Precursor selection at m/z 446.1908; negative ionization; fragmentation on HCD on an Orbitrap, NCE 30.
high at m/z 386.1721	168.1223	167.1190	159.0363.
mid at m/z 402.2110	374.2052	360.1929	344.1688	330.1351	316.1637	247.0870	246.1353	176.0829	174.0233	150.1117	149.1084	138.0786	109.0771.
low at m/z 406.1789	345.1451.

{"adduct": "[M-H]-", "neutral_mass": "447.1994", "formula": "C21H24F3N7O", "smiles": "c1(NC2CCCC(C(=O)NCc3ccc(C#N)cc3C(F)(F)F)C2)nc(C)nc(NC)n1"}
